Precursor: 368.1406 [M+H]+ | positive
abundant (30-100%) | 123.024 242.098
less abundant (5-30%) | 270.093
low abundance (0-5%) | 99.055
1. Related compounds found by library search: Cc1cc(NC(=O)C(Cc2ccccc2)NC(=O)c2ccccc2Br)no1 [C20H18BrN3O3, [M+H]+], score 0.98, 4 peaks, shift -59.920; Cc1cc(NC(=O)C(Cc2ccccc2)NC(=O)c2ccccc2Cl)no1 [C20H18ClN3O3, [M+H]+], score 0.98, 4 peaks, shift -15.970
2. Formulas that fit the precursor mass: C20H18FN3O3 (+0.3 ppm), C10H16F3N9O3 (+1.4 ppm), C13H18FN9OS (-1.6 ppm), C17H22ClF4NO (+2.0 ppm), C10H19F2N9O2S (-4.7 ppm); 43 CHNOPSFCl formulas within 5 ppm
3. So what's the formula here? C20H18FN3O3
4. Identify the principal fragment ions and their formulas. 270.093 C16H13FNO2+; 242.098 C15H13FNO+; 123.024 C7H4FO+
5. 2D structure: Cc1cc(NC(=O)C(Cc2ccccc2)NC(=O)c2ccccc2F)no1
6. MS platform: Orbitrap ID-X
7. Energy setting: NCE 15/20/60 merged
